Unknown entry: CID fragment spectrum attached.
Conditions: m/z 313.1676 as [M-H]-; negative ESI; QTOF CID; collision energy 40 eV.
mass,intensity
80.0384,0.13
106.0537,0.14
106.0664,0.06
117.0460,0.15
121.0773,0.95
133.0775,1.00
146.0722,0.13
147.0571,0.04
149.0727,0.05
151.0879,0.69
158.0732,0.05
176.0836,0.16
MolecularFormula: C17H22N4O2
Canonical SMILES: Cc1cccnc1CCNC(=O)C1CCCOC1c1ncc[nH]1
